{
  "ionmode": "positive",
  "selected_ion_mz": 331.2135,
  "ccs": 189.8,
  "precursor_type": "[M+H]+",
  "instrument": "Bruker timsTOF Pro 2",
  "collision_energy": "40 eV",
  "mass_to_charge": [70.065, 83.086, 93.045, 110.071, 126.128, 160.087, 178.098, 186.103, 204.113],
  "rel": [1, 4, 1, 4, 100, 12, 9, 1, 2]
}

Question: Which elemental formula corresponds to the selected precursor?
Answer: C18H27N4O2+
Question: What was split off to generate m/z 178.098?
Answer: C9H15NO
Question: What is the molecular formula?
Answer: C18H26N4O2
Question: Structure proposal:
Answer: CC1CCC(C)N1C(C)C(=O)Nc1ccc(NC(=O)C2CC2)nc1
